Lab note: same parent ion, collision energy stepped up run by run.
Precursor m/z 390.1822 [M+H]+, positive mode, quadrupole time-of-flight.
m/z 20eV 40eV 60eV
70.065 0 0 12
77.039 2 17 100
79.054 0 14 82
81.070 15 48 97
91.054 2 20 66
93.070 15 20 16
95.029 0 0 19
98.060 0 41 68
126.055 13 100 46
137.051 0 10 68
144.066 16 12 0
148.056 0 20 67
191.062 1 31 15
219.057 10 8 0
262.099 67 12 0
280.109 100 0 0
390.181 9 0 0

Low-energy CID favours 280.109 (C13H15FN3O3+), whereas high-energy CID favours 77.039 (C6H5+).
Main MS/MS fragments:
280.109 C13H15FN3O3+; 262.099 C13H13FN3O2+; 219.057 C11H8FN2O2+; 191.062 C10H8FN2O+; 137.051 C7H6FN2+; 126.055 C6H8NO2+; 98.060 C5H8NO+; 95.029 C6H4F+
Give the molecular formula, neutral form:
C20H24FN3O4
Connectivity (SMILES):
O=C(CCc1nc(-c2ccc(F)cc2)no1)N1CCOCCC12CCOCC2
Proper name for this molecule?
1-{3,10-dioxa-7-azaspiro[5.6]dodecan-7-yl}-3-[3-(4-fluorophenyl)-1,2,4-oxadiazol-5-yl]propan-1-one
